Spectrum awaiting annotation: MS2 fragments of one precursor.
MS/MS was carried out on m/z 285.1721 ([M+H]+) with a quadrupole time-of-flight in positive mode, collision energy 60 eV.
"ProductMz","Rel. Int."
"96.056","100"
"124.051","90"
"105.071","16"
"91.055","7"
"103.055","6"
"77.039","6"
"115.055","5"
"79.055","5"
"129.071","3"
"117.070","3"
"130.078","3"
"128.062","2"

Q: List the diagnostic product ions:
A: 91.055 = benzyl/tropylium; 77.039 = phenyl
Q: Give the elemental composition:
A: C16H20N4O
Q: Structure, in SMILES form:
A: CC1(C)CN(C(=O)Cc2nc(C)n[nH]2)C1c1ccccc1
Q: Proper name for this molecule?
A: 1-(3,3-dimethyl-2-phenylazetidin-1-yl)-2-(3-methyl-1H-1,2,4-triazol-5-yl)ethan-1-one
